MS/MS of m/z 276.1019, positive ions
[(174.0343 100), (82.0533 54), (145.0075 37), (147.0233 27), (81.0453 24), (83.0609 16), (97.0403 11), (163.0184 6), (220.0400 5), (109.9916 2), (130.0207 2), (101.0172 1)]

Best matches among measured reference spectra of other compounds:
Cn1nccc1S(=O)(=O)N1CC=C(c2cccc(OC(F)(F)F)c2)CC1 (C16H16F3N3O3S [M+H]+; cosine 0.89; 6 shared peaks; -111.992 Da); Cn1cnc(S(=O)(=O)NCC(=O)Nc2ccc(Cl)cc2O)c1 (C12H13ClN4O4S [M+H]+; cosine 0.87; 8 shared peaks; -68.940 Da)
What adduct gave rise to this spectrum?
[M+H]+
Possible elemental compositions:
C10H17N3O4S (+2.4 ppm), C7H16ClF2N5O2 (-5.2 ppm), C8H14FN7OS (-6.7 ppm); 33 CHNOPSFCl formulas within 10 ppm
Formula:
C10H17N3O4S
Formula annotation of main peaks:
174.0343 C5H8N3O2S+, 147.0233 C4H7N2O2S+, 145.0075 C4H5N2O2S+, 82.0533 C4H6N2+, 81.0453 C4H5N2+
Which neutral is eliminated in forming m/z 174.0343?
C5H10O2
Putative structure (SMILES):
OC(=O)CN(C(C)CC)S(=O)(=O)c1ccnn1C
Instrument:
Bruker timsTOF Pro 2
Energy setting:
40 eV
CCS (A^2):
156.0
